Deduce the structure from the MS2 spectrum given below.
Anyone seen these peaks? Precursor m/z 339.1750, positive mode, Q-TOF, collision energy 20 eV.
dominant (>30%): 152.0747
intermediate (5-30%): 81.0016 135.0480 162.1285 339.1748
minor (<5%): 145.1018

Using [M+H]+, the arithmetic 339.1750 - 1.0073 gives 338.1677 Da for M.
The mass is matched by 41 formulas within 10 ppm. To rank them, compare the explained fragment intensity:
C17H24ClFN4 +1.1 ppm, 100%
C17H26N2O3S +3.9 ppm, 100%
C18H19FN6 +6.5 ppm, 100%
Coverage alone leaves C17H26N2O3S and C18H19FN6 tied. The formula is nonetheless C17H26N2O3S (+3.9 ppm, RDBE 6).
Working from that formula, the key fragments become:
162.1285 C11H16N+, loss of C6H11NO3S
152.0747 C5H14NO2S+, loss of C12H13NO
145.1018 C11H13+, loss of C6H14N2O3S
135.0480 C5H11O2S+, loss of C12H16N2O
81.0016 CH5O2S+, loss of C16H22N2O
Fragments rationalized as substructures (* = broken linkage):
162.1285 *NCC1(C)Cc2ccccc2C1
152.0747 *NC(C)CCS(C)(=O)=O
145.1018 *CC1(C)Cc2ccccc2C1
135.0480 *C(C)CCS(C)(=O)=O
So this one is 3-(4-methanesulfonylbutan-2-yl)-1-[(2-methyl-2,3-dihydro-1H-inden-2-yl)methyl]urea, C17H26N2O3S, with SMILES CC(CCS(C)(=O)=O)NC(=O)NCC1(C)Cc2ccccc2C1.
The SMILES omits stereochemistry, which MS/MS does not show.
